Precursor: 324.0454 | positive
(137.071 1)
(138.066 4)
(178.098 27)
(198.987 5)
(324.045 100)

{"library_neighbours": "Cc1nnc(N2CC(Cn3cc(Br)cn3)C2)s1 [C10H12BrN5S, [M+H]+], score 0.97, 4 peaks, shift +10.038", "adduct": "[M+H]+", "neutral_mass": "323.0382", "formula": "C12H14BrN5O", "fragments": "198.987 C7H8BrN2+; 178.098 C9H12N3O+; 138.066 C6H8N3O+", "smiles": "COc1cc(N2CC(Cn3cc(Br)cn3)C2)ncn1", "instrument": "Orbitrap ID-X", "collision_energy": "NCE 20%"}
